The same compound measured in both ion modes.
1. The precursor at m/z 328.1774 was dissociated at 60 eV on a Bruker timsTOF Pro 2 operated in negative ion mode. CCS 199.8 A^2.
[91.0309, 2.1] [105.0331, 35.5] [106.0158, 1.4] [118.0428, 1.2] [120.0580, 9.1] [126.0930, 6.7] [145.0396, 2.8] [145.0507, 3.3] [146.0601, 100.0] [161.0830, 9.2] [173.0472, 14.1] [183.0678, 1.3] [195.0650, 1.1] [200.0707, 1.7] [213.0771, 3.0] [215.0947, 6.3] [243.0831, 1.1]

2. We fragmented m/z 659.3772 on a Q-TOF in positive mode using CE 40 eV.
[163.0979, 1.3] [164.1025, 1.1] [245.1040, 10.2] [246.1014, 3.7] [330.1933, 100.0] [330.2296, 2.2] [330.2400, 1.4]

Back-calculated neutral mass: 329.1847 from 328.1774 as [M-H]-; 329.1850 from 659.3772 as [2M+H]+.
formula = C17H23N5O2
fragments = from the [2M+H]+ precursor, 330.1933 C17H24N5O2+; 245.1040 C12H13N4O2+
smiles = Cc1nn(C)c2ncc(NC(=O)C3CC(=O)N(CC(C)C)C3)cc12
